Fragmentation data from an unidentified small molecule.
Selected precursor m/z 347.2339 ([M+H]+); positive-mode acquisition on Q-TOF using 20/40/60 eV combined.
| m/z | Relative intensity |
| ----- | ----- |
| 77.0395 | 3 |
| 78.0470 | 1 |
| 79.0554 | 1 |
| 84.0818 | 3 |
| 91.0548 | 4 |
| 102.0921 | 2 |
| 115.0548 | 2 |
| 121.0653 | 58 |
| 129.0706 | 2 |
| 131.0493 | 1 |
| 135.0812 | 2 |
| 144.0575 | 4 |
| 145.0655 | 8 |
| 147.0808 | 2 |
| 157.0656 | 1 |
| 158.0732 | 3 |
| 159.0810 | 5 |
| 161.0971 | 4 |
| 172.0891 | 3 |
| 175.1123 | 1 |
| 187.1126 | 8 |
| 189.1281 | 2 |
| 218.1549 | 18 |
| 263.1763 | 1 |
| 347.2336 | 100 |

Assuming [M+H]+, what neutral mass results? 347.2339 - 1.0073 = 346.2266 Da.
Q: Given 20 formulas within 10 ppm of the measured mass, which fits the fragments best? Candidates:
C20H30N2O3 +2.8 ppm, 94%
C13H27FN8O2 +7.3 ppm, 71%
C15H28F2N6O -7.6 ppm, 58%
C25H30O -8.8 ppm, 79%
C20H30N2O3 accounts for m/z 218.1549 as C14H20NO+, something the runner-up C25H30O cannot do.
Result: C20H30N2O3 explains the most MS/MS signal at +2.8 ppm, RDBE 7.
Key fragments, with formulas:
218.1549 C14H20NO+, loss of C6H11NO2
187.1126 C13H15O+, loss of C7H16N2O2
159.0810 C11H11O+, loss of C9H20N2O2
145.0655 C10H9O+, loss of C10H22N2O2
121.0653 C8H9O+, loss of C12H22N2O2
Observed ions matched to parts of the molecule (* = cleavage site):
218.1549 *CN1CCCCCC1c1ccc(OC)cc1
187.1126 *CCCCCC(*)c1ccc(OC)cc1
159.0810 *CCCC(*)c1ccc(OC)cc1
145.0655 *CCC(*)c1ccc(OC)cc1
Spectrum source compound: COc1ccc(C2CCCCCN2CC(=O)NC2CCOCC2)cc1, C20H30N2O3.
